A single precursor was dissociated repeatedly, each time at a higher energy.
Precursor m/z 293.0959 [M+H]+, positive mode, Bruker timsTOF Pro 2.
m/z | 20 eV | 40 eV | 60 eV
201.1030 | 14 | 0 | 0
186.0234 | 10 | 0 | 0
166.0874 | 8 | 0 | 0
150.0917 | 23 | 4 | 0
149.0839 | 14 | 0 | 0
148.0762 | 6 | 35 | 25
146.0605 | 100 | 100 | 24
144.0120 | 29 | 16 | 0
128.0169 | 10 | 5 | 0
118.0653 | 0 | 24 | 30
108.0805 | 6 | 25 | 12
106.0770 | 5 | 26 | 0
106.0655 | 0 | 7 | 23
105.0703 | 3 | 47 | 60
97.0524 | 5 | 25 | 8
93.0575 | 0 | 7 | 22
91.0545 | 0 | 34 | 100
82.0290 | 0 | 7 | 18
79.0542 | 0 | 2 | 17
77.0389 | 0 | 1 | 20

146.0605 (C9H8NO+) is most intense at low collision energy but is overtaken by 91.0545 (C7H7+) at high collision energy.
Give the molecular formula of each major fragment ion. 150.0917 C9H12NO+; 149.0839 C9H11NO+; 148.0762 C9H10NO+; 146.0605 C9H8NO+; 144.0120 C5H6NO2S+; 128.0169 C5H6NOS+; 118.0653 C8H8N+; 108.0805 C7H10N+. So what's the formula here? C14H16N2O3S. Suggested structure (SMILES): Cc1ccc(NC(=O)CS(=O)Cc2cc(C)on2)cc1.
